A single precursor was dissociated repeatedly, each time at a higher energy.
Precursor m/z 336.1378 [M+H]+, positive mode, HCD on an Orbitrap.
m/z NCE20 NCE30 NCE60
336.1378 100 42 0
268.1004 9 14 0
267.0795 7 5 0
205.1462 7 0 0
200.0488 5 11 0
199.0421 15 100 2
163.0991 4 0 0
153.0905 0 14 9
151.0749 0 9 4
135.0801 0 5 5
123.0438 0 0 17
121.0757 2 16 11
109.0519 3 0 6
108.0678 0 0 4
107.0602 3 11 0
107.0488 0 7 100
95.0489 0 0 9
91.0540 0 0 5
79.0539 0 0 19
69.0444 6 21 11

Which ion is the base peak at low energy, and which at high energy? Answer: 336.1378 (C16H22N3O3S+) and 107.0488 (C7H7O+), respectively.
Formula	C16H21N3O3S
Smiles	CCOc1ccc(S(=O)(=O)N2CCCC2c2ncc[nH]2)c(C)c1
